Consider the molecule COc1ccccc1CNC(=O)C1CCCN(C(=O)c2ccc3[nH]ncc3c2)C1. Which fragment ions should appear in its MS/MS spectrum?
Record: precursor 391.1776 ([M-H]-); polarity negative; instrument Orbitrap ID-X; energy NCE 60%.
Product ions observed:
# LARGE (over 30%)
41.9982, 117.0458, 120.0454, 131.0614, 186.0673, 226.0988
# MEDIUM (5 to 30%)
93.0345, 98.0610, 116.0381, 122.0615, 172.0517, 242.1299
